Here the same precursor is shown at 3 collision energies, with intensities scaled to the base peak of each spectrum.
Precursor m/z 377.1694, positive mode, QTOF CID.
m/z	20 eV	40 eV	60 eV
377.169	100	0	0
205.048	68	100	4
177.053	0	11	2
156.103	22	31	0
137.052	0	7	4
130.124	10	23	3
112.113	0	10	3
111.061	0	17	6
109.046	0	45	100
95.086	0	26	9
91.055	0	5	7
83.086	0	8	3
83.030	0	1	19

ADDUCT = [M+H]+
FRAGMENTS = 205.048 C9H8F3O2+; 177.053 C8H8F3O+; 156.103 C8H14NO2+; 130.124 C7H16NO+; 95.086 C7H11+
FORMULA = C17H23F3N2O4
NAME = 3-(hydroxymethyl)-N-{[2-methoxy-6-(trifluoromethoxy)phenyl]methyl}-3,4-dimethylpyrrolidine-1-carboxamide
SMILES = c1cc(OC)c(CNC(=O)N2CC(C)C(C)(CO)C2)c(OC(F)(F)F)c1
